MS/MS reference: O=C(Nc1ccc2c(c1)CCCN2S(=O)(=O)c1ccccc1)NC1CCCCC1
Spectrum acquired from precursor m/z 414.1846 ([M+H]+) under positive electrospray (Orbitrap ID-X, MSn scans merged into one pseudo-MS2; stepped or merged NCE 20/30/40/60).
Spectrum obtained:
peak 147.0915 1000 <C9H11N2+>
peak 132.0681 399 <C8H8N2+>
peak 414.1843 342 <C22H28N3O3S+>
peak 130.0651 266 <C9H8N+>
peak 103.0542 141 <C8H7+>
peak 104.0494 122 <C7H6N+>
peak 131.0603 98 <C8H7N2+>
peak 77.0385 79 <C6H5+>
